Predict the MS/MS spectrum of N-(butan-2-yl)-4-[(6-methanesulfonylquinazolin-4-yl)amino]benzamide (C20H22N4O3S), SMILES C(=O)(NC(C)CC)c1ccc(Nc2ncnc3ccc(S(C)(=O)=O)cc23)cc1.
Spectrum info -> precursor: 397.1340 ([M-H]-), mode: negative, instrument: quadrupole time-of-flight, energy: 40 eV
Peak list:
high (over 30%):
219.080,289.109 [C17H13N4O-],397.134 [C20H21N4O3S-]
mid (5 to 30%):
233.095,246.103,247.075,247.110,303.125 [C18H15N4O-],317.140 [C19H17N4O-],318.147 [C19H18N4O-],341.071 [C16H13N4O3S-]
low (up to 5%):
143.048,218.072 [C14H8N3-],260.118,262.086,297.058,298.065 [C15H12N3O2S-]
CCS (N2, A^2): 220.0
